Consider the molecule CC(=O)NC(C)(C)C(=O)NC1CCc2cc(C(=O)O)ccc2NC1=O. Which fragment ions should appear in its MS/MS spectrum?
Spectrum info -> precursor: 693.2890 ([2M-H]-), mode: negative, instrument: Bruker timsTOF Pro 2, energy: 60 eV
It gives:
125.072 6
130.065 4
174.056 32
175.088 19
218.046 100
219.077 13
243.113 14
260.140 19
287.103 44
302.150 19
304.130 4
346.140 63
Collision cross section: 249.2
